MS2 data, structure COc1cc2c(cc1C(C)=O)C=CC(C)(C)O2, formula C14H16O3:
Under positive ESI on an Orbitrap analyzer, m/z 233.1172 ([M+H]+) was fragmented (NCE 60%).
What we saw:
strong (>30%): 43.0179 [C2H3O+] 185.0600 [C12H9O2+]
medium (5-30%): 91.0541 [C7H7+] 129.0699 [C10H9+] 145.0649 [C10H9O+] 161.0598 [C10H9O2+] 175.0757 [C11H11O2+] 203.0705 [C12H11O3+]
